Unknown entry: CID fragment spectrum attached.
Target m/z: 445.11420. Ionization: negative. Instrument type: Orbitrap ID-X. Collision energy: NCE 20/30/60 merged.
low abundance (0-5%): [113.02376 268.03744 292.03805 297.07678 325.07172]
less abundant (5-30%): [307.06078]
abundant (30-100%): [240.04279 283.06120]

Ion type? [M-H]-
PRECURSOR_FORMULA: C22H21O10-
Exercise: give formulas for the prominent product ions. 325.07172 C18H13O6-; 307.06078 C18H11O5-; 292.03805 C17H8O5-; 283.06120 C16H11O5-; 240.04279 C14H8O4-
State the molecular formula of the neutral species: C22H22O10
Index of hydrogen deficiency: 12
What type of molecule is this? Anthracenes
SMILES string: COc1cc(OC2OC(CO)C(O)C(O)C2O)c2c(c1)C(=O)c1cc(C)cc(O)c1C2=O
So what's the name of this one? Rheochrysin
Source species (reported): Fallopia multiflora, Dermocybe canaria, among others
